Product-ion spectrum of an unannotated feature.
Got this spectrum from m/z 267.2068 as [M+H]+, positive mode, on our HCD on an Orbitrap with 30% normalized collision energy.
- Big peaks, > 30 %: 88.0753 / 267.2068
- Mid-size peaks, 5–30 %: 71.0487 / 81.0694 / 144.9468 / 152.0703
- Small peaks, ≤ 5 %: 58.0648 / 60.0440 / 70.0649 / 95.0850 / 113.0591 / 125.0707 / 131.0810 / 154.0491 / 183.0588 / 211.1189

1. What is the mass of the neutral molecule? 266.1994
2. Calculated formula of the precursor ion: C15H27N2O2+
3. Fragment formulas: 152.0703 C8H10NO2+; 131.0810 C5H11N2O2+; 88.0753 C4H10NO+; 81.0694 C6H9+; 71.0487 C4H7O+; 60.0440 C2H6NO+; 58.0648 C3H8N+
4. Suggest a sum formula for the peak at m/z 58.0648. C3H8N+
5. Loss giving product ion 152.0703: C7H17N
6. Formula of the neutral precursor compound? C15H26N2O2
7. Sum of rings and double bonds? 4
8. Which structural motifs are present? urea
9. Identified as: 1-(decahydronaphthalen-2-yl)-3-(oxolan-3-yl)urea
10. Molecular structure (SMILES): C1CCCC2CCC(NC(=O)NC3CCOC3)CC12
